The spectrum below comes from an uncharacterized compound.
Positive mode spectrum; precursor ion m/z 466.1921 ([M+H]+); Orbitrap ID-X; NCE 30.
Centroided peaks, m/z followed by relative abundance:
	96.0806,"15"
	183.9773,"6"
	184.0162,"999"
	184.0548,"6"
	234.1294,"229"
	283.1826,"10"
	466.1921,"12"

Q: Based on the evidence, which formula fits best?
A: C23H29ClFN3O4
Q: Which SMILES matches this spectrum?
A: O(C)c1cc(N)c(Cl)cc1C(=O)NC1CCN(CCCOc2ccc(F)cc2)CC1OC
Q: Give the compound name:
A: cisapride
